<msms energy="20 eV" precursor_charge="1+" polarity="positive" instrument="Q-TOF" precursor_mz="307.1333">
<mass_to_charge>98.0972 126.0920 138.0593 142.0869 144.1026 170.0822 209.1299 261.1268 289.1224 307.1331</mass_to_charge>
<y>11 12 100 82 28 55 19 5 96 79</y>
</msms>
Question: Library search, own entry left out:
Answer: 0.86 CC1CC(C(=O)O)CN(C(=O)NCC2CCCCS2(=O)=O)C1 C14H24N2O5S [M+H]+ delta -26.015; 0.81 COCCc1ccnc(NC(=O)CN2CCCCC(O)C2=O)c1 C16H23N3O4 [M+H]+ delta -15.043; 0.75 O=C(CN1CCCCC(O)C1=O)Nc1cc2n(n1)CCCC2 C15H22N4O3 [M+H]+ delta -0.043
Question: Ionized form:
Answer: [M+H]+
Question: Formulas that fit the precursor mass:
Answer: C8H18F4N6S (+3.4 ppm), C12H22N2O5S (+3.5 ppm), C12H23ClN4OS (-6.8 ppm), C13H23FN2OS2 (+8.0 ppm); 42 CHNOPSFCl formulas within 10 ppm
Question: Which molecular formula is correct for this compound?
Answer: C12H22N2O5S
Question: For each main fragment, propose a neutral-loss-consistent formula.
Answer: 289.1224 C12H21N2O4S+, 209.1299 C11H17N2O2+, 170.0822 C8H12NO3+, 144.1026 C7H14NO2+, 142.0869 C7H12NO2+, 138.0593 C4H12NO2S+, 126.0920 C7H12NO+, 98.0972 C6H12N+
Question: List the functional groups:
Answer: carboxylic acid, sulfone, urea, piperidine
Question: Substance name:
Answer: 1-[(2-methanesulfonylpropyl)carbamoyl]-4-methylpiperidine-3-carboxylic acid
Question: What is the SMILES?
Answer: CC1CCN(C(=O)NCC(C)S(C)(=O)=O)CC1C(=O)O
